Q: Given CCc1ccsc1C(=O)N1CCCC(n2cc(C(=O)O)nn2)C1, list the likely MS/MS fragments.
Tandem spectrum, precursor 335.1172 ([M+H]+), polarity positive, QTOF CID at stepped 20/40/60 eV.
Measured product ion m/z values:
peak_mz=77.039 I=4,
peak_mz=97.011 I=5,
peak_mz=111.027 I=12,
peak_mz=121.011 I=2,
peak_mz=123.092 I=2,
peak_mz=139.022 I=100,
peak_mz=222.095 I=9
CCS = 176.8
